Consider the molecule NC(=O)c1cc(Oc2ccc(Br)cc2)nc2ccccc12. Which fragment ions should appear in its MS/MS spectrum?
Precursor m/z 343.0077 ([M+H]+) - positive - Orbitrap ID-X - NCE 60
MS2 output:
44.013 77
116.050 69
128.049 999
129.045 34
146.060 137
182.955 33
189.066 91
191.073 26
193.089 30
219.068 106
220.076 169
263.081 195
